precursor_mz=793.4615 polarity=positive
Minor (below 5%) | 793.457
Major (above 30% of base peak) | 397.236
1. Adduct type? [2M+H]+
2. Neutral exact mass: 396.2274
3. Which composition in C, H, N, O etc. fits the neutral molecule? C21H28N6O2
4. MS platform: Bruker timsTOF Pro 2
5. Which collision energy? 20 eV
6. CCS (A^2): 282.4
